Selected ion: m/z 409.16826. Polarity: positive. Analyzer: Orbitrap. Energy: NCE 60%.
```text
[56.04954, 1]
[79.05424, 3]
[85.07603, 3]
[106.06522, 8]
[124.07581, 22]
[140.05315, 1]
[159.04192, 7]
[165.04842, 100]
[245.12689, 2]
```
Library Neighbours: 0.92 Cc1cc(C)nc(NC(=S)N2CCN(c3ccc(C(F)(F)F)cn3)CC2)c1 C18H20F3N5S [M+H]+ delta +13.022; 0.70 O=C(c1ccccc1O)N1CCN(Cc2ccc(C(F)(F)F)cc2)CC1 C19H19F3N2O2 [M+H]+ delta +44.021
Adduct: [M+H]+
Neutral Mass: 408.1596
Candidate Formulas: C11H29N4O10P (-2.8 ppm), C20H23F3N4S (+3.5 ppm), C11H29FN6O5S2 (-3.7 ppm), C18H27ClF2N2O4 (-4.3 ppm); 77 CHNOPSFCl formulas within 5 ppm
Formula: C20H23F3N4S
Precursor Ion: C20H24F3N4S+
Fragments: 165.04842 C8H9N2S+; 159.04192 C8H6F3+; 106.06522 C7H8N+; 85.07603 C4H9N2+; 79.05424 C6H7+
Smiles: Cc1cc(C)nc(NC(=S)N2CCN(Cc3ccc(C(F)(F)F)cc3)CC2)c1
